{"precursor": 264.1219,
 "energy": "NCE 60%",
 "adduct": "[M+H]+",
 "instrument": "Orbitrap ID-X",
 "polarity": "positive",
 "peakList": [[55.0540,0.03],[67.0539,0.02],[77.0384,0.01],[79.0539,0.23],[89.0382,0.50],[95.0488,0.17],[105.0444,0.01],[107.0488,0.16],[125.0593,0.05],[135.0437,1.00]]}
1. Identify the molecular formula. C14H17NO4
2. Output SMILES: O=C(NCC1(C(=O)O)CCC1)c1ccc(CO)cc1
